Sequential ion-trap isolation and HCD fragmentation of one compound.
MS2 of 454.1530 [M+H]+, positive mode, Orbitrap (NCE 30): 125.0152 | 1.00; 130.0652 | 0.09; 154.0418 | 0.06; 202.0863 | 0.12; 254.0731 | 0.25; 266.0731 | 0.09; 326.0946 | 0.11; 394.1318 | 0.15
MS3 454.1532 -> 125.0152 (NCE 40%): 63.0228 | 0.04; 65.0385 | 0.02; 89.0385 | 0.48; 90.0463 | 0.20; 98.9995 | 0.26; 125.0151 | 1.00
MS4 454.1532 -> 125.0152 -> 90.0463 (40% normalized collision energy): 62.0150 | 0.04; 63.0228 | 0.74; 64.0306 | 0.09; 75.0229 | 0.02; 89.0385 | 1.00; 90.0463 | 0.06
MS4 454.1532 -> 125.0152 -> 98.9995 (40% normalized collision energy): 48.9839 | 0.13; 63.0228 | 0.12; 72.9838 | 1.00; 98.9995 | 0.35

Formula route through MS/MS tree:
C24H25ClN3O4+ -(C17H19N3O4)-> C7H6Cl+ -(Cl)-> C7H6+
C24H25ClN3O4+ -(C17H19N3O4)-> C7H6Cl+ -(C2H2)-> C5H4Cl+
Question: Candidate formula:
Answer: C24H24ClN3O4
Question: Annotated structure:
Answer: COC(=O)C(Cc1c[nH]c2ccccc12)NC(=O)C1CC(=O)N(Cc2ccc(Cl)cc2)C1
